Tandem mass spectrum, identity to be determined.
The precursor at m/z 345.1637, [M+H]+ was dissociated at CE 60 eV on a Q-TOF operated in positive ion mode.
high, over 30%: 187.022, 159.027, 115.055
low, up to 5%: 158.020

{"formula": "C19H24N2O2S", "smiles": "C(O)CN(C)C1CCN(C(=O)c2cscc2-c2ccccc2)CC1"}
